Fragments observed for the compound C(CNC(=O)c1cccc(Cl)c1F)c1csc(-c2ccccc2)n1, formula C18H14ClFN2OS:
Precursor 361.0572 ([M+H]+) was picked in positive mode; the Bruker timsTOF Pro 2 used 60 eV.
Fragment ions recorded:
strong (>30%): 156.986 128.991 85.011
medium (5-30%): 104.050 188.054 108.985
Ion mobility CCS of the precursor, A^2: 180.7
